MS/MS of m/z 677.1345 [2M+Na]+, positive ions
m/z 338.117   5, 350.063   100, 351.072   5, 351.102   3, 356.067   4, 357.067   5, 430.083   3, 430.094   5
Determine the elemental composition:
C15H15F2NO3S
Assign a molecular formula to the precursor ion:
C30H30F4N2NaO6S2+
Which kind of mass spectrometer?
Bruker timsTOF Pro 2
CE:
20 eV
Collision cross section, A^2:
241.0
